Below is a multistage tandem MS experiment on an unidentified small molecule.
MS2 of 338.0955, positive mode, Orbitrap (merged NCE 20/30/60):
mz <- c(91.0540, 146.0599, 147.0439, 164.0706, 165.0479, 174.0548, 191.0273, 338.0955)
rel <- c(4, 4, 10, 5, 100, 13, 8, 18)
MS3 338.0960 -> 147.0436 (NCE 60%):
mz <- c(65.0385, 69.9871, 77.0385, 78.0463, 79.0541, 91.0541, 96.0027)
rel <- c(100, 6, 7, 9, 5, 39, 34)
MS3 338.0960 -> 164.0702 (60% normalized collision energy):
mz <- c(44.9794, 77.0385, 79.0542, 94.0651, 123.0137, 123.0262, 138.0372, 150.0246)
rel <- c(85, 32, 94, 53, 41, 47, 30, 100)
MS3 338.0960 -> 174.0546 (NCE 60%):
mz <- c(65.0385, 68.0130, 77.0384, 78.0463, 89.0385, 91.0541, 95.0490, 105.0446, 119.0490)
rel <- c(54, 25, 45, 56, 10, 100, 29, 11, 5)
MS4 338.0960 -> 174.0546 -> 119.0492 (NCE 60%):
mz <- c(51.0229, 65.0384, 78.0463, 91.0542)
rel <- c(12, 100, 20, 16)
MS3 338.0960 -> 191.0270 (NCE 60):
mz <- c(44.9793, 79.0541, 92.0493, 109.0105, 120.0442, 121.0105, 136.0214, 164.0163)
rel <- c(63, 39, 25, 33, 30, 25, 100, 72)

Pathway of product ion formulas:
C18H16N3O2S+ -(C8H8N2S)-> C10H8NO2+ -(C2HNO)-> C8H7O+
C18H16N3O2S+ -(C9H9NO)-> C9H7N2OS+
- The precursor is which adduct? [M+H]+
- Best-fit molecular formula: C18H15N3O2S
- Which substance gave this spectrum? 2-(5-methyl-1,2-benzisoxazol-3-yl)-N-(6-methyl-1,3-benzothiazol-2-yl)acetamide
- Resolved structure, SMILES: n1c(NC(=O)Cc2noc3ccc(C)cc23)sc2cc(C)ccc12
